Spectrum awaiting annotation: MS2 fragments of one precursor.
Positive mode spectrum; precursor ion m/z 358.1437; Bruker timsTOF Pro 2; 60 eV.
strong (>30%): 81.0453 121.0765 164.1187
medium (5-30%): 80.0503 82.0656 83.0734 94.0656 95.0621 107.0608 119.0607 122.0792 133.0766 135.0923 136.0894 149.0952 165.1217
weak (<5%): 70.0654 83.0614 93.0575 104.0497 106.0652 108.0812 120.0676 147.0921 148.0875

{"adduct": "[M+H]+", "fragments": "164.1187 C9H14N3+; 121.0765 C7H9N2+; 81.0453 C4H5N2+", "formula": "C18H20ClN5O", "groups": "tertiary amine; benzene ring; piperidine; pyrazole; aryl chloride", "name": "1-{2-[3-(3-chlorophenyl)-1,2,4-oxadiazol-5-yl]ethyl}-3-(1H-pyrazol-5-yl)piperidine", "smiles": "Clc1cccc(-c2noc(CCN3CCCC(c4ccn[nH]4)C3)n2)c1"}
